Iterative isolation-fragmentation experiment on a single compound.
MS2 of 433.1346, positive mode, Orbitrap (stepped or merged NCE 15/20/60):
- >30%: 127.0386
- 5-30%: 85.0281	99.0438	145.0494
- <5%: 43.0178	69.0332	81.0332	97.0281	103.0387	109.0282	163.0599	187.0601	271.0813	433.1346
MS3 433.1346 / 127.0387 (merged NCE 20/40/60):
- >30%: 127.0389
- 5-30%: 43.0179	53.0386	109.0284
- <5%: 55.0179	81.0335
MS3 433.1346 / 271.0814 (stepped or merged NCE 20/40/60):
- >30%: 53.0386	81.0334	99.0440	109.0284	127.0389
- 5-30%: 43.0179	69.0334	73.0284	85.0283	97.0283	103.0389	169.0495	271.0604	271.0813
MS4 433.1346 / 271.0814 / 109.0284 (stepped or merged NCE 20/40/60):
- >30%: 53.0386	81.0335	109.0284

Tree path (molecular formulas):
C18H25O12+, minus C12H18O9 gives C6H7O3+
C18H25O12+, minus C6H10O5 gives C12H15O7+, minus C6H10O5 gives C6H5O2+
1. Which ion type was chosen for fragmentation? [M+H]+
2. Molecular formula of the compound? C18H24O12
3. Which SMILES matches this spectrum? Cc1occc(=O)c1OC1OC(COC(=O)CC(C)(O)CC(=O)O)C(O)C(O)C1O
4. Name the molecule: Licoagroside B
